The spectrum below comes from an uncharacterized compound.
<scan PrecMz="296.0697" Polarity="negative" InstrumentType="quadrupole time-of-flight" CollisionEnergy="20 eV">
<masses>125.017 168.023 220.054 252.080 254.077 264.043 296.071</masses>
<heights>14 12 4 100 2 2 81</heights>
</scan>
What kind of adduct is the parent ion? [M-H]-. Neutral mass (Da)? 297.0768. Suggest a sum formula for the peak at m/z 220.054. C12H11ClNO-. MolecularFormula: C14H16ClNO4. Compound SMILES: COC1(C(=O)O)CCN(C(=O)c2cccc(Cl)c2C)C1.
